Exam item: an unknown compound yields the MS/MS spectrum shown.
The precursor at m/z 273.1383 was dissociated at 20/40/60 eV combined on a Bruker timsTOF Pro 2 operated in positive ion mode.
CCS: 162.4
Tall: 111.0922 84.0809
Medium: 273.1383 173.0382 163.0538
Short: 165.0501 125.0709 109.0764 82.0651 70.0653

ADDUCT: [M+H]+
NEUTRAL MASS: 272.1307
DIAGNOSTIC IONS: 84.0809 = tetrahydropyridinium (piperidine type)
FORMULA: C11H20N4O2S
RDBE: 4
GROUPS: secondary amine; sulfonamide; piperidine; pyrazole
SMILES: Cc1nn(C)c(C)c1S(=O)(=O)NC1CCCNC1
